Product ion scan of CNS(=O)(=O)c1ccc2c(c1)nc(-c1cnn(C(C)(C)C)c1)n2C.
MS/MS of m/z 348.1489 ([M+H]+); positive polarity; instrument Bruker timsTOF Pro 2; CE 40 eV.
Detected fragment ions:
tall [above 30% of base peak]: [198.0904; 292.0864 [C12H14N5O2S+]]
medium [5-30%]: [294.0842]
short [below 5%]: [197.0826 [C11H9N4+]; 215.0929]
